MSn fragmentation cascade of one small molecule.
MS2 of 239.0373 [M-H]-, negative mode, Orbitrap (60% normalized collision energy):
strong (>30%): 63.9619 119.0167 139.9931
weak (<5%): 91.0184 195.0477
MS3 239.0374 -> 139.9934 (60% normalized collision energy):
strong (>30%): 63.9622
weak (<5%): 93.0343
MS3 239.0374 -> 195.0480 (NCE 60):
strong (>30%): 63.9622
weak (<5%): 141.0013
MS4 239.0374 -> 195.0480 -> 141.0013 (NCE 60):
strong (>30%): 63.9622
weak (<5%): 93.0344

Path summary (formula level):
C11H11O4S- -(C5H7O2)-> C6H4O2S-
C11H11O4S- -(CO2)-> C10H11O2S- -(C4H6)-> C6H5O2S-
Formula: C11H12O4S
Name: 4-(cyclobutanesulfonyl)benzoic acid
Smiles: O=C(O)c1ccc(S(=O)(=O)C2CCC2)cc1
